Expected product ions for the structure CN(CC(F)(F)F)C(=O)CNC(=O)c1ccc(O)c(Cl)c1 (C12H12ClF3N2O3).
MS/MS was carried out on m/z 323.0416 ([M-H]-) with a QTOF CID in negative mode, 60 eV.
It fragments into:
125.9881 100.0; 126.9955 28.0; 146.0256 9.7; 151.9909 14.8; 153.9825 11.0; 179.9846 2.3; 182.0027 17.3; 206.9952 2.1
Ion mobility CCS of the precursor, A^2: 171.3
